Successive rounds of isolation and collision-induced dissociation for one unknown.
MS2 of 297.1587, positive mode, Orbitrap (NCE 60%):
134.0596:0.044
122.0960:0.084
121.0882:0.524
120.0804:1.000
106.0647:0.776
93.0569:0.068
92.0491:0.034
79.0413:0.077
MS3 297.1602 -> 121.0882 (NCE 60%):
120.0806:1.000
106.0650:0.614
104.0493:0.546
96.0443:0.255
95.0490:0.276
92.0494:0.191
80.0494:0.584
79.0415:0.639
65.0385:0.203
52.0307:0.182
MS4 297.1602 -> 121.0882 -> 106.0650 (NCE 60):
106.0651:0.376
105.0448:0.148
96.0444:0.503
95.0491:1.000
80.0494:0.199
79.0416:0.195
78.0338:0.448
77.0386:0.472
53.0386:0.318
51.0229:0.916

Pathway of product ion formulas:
C18H21N2O2+ -(C10H10NO2)-> C8H11N+ -(CH3)-> C7H8N+
Q: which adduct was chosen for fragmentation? [M+H]+. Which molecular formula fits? C18H20N2O2. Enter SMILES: COc1ccc2c(c1)CCN2C(=O)C(C)(C)c1cccnc1.
